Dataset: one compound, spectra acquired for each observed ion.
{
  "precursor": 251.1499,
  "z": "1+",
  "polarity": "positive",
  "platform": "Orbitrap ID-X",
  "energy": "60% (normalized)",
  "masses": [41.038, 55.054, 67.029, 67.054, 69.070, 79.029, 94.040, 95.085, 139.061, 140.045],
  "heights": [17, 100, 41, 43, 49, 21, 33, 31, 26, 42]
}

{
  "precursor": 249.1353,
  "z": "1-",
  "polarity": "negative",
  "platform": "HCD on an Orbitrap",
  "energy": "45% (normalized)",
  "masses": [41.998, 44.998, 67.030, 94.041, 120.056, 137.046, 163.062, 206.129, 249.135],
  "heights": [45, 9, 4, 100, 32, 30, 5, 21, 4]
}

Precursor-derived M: 250.1426 from 251.1499 as [M+H]+; 250.1426 from 249.1353 as [M-H]-.
Write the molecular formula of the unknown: C12H18N4O2
Assigned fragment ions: from the [M-H]- precursor, 206.129 C11H16N3O-; 137.046 C5H5N4O-; 120.056 C6H6N3-; 94.041 C4H4N3-; 41.998 CNO-
Q: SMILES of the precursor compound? CC(Nc1ccc(C(N)=O)nn1)C1CCOCC1
